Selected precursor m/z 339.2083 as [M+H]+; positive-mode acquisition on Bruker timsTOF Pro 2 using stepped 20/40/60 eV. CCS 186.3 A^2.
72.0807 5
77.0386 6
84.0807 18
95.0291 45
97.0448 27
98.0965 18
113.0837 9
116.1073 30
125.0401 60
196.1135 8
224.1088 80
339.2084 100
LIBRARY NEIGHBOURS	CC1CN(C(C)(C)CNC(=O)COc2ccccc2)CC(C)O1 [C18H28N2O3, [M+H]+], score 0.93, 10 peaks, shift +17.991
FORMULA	C18H27FN2O3
FRAGMENTS	224.1088 C12H15FNO2+, 125.0401 C7H6FO+, 95.0291 C6H4F+
DIAGNOSTIC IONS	77.0386 = phenyl
SMILES	CC1CN(C(C)(C)CNC(=O)COc2ccc(F)cc2)CC(C)O1
